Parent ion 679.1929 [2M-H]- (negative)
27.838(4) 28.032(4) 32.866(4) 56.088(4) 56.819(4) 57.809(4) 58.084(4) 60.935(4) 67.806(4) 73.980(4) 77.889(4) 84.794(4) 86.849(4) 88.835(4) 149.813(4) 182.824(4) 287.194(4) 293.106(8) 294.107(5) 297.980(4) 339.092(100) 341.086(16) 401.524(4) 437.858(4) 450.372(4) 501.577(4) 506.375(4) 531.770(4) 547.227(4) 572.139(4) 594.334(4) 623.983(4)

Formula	C17H16N4O2S
Precursor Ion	C34H31N8O4S2-
Fragments	339.092 C17H15N4O2S-; 28.032 C2H4-
Smiles	Cc1ccc(NC(=O)C2CSCN2C(=O)c2c[nH]c(C#N)c2)cc1
Instrument	Bruker timsTOF Pro 2
Collision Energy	40 eV
Ccs	283.4
